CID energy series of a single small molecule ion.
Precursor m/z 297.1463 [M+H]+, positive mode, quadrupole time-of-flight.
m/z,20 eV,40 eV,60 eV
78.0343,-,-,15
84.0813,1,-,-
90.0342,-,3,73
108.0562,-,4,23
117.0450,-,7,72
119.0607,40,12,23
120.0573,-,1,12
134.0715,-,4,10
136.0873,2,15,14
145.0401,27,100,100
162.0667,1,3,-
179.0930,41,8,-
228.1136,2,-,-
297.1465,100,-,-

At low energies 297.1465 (C15H17N6O+) dominates the spectrum; 145.0401 (C8H5N2O+) does so at high energies.
- Which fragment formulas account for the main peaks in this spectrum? 179.0930 C8H11N4O+; 145.0401 C8H5N2O+; 136.0873 C7H10N3+; 134.0715 C7H8N3+; 120.0573 C6H6N3+; 119.0607 C7H7N2+; 117.0450 C7H5N2+; 108.0562 C5H6N3+
- What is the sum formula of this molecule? C15H16N6O
- Suggested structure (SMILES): O=C(c1cnc2ccccn12)N1CCCCC1c1nc[nH]n1
